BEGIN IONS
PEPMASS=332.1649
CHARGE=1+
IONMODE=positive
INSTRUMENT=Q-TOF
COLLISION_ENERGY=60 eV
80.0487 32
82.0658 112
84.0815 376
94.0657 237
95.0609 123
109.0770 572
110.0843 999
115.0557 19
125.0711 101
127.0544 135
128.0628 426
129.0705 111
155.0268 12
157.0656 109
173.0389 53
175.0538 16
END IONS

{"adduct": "[M+H]+", "formula": "C14H25N3O4S", "groups": "methoxy; sulfonamide; morpholine; pyrazole", "smiles": "COCC1CN(S(=O)(=O)c2c(C)nn(C)c2C)CC(C)(C)O1"}
